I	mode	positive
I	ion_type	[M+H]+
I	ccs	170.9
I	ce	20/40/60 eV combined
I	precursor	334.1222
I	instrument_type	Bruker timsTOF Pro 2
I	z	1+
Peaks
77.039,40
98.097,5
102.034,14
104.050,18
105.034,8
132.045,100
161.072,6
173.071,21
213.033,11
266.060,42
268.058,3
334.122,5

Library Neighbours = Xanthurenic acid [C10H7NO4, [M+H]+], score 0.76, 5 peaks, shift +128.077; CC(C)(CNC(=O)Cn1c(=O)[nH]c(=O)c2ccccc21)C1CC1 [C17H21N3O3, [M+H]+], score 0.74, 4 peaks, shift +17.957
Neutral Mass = 333.1147
Formula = C16H19N3O3S
Fragments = 266.060 C11H12N3O3S+; 132.045 C8H6NO+; 104.050 C7H6N+; 102.034 C7H4N+; 77.039 C6H5+
Smiles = S(=O)(=O)(Cc1noc2ccccc12)N(CCC#N)CC1CCC1
Name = 1-(1,2-benzoxazol-3-yl)-N-(2-cyanoethyl)-N-(cyclobutylmethyl)methanesulfonamide
